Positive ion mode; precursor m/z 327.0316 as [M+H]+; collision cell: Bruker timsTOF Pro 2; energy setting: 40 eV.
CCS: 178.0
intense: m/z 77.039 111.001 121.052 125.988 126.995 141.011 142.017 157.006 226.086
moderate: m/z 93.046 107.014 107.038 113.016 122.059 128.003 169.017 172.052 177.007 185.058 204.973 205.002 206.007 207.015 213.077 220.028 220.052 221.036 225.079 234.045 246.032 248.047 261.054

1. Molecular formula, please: C12H11ClN4O3S
2. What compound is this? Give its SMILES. c1(Cl)cc(S(=O)(=O)Nc2[nH]nc(C)c2C#N)ccc1OC
